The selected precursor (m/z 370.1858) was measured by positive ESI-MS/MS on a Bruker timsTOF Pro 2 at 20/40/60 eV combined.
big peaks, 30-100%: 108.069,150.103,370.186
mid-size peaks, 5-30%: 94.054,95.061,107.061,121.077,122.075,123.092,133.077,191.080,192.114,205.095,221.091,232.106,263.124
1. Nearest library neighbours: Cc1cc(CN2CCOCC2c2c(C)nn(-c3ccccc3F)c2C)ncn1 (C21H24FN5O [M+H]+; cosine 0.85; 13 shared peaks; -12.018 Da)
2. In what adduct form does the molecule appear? [M+H]+
3. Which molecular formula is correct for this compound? C17H22F3N5O
4. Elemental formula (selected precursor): C17H23F3N5O+
5. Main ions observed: 232.106 C10H13F3N3+, 221.091 C9H12F3N2O+, 205.095 C9H12F3N2+, 192.114 C10H14N3O+, 191.080 C8H10F3N2+, 123.092 C7H11N2+, 107.061 C6H7N2+, 95.061 C5H7N2+
6. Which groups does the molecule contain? tertiary amine, morpholine, pyrazole, pyrimidine, trifluoromethyl
7. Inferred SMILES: Cc1ccnc(CN2CCOCC2c2c(C)nn(CC(F)(F)F)c2C)n1
